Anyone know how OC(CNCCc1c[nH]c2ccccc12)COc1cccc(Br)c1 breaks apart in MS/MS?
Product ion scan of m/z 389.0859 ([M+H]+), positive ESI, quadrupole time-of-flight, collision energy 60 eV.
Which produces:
144.081,1.00 C10H10N+; 143.073,0.21 C10H9N+; 117.070,0.20; 127.054,0.12 C10H7+; 115.055,0.12 C9H7+; 117.057,0.07 C8H7N+; 132.081,0.07 C9H10N+; 91.055,0.05 C7H7+; 131.049,0.03 C9H7O+; 132.057,0.03 C9H8O+
